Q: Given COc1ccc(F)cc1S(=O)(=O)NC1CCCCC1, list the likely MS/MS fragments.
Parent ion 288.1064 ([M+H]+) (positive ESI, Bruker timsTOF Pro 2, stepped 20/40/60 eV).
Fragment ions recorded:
#mass  intensity  ion
206.0286  18  C7H9FNO3S+
189.0019  100  C7H6FO3S+
141.0353  8
125.0407  3  C7H6FO+
113.0406  4  C6H6FO+
110.0174  5
97.0456  20  C6H6F+
95.0296  53  C6H4F+
83.0854  4  C6H11+
77.0390  11  C6H5+
75.0236  10
Collision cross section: 229.2
